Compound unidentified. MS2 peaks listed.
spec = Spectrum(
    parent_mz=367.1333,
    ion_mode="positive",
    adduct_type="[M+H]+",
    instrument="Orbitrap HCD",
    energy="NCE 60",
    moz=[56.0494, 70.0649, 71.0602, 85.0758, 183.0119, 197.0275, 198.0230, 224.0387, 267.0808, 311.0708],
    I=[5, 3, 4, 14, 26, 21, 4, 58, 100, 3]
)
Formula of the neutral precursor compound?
C17H20ClFN4O2
SMILES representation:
C1CN(c2ncnc3c(F)cc(Cl)cc23)CCN1C(=O)OC(C)(C)C
State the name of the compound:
tert-Butyl 4-(6-chloro-8-fluoroquinazolin-4-yl)piperazine-1-carboxylate
